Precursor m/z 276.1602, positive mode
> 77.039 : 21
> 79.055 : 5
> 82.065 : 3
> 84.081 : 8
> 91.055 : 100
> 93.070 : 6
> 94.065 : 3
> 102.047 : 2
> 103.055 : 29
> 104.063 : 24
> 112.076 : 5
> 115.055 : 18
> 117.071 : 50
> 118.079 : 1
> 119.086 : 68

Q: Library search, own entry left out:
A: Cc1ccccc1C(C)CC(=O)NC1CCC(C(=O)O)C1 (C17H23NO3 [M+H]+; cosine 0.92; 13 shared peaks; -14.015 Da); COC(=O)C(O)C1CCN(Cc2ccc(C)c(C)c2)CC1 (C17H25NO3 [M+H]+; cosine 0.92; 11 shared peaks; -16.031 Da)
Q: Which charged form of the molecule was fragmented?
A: [M+H]+
Q: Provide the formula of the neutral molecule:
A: C16H21NO3
Q: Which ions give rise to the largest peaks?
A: 119.086 C9H11+, 117.071 C9H9+, 115.055 C9H7+, 104.063 C8H8+, 103.055 C8H7+, 91.055 C7H7+, 84.081 C5H10N+, 77.039 C6H5+
Q: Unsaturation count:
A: 7
Q: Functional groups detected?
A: carboxylic acid; amide; benzene ring; piperidine
Q: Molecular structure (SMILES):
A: Cc1cccc(C(C)C(=O)N2CCC(C(=O)O)CC2)c1
Q: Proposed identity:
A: 1-[2-(3-methylphenyl)propanoyl]piperidine-4-carboxylic acid
Q: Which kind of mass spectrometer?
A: Bruker timsTOF Pro 2
Q: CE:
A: 60 eV
